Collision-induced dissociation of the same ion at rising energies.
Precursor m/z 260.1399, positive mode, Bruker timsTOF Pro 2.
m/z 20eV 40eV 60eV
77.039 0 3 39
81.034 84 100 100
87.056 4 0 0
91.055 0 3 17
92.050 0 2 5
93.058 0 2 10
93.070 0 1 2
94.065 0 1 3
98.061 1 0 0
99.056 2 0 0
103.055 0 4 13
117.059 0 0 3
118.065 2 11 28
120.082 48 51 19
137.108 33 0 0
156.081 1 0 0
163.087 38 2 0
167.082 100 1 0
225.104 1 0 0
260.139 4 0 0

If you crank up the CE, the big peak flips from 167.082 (C8H11N2O2+) to 81.034 (C5H5O+).
ADDUCT	[M+H]+
FRAGMENTS	167.082 C8H11N2O2+, 163.087 C9H11N2O+, 137.108 C8H13N2+, 120.082 C8H10N+, 118.065 C8H8N+, 103.055 C8H7+, 93.058 C6H7N+, 91.055 C7H7+
FORMULA	C14H17N3O2
NAME	3-[(furan-2-yl)methyl]-1-[2-(phenylamino)ethyl]urea
SMILES	O=C(NCCNc1ccccc1)NCc1ccco1
